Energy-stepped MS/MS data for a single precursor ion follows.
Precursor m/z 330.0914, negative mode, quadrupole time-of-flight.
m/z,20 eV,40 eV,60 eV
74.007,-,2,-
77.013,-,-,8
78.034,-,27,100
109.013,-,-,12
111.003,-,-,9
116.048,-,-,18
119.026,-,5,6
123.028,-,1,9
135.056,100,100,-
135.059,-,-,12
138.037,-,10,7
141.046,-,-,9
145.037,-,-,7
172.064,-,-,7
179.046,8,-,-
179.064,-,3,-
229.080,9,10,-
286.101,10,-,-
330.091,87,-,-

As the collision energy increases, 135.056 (C7H7N2O-) gives way to 78.034 (C5H4N-) as the dominant ion.
Adduct: [M-H]-
Fragments: 286.101 C15H16N3OS-, 135.056 C7H7N2O-, 109.013 C6H5S-, 78.034 C5H4N-
Formula: C16H17N3O3S
Smiles: Cc1nc2c(s1)C(N(C)C(=O)c1cccc(C(=O)O)n1)CCC2
Name: 6-[methyl(2-methyl-4,5,6,7-tetrahydro-1,3-benzothiazol-7-yl)carbamoyl]pyridine-2-carboxylic acid
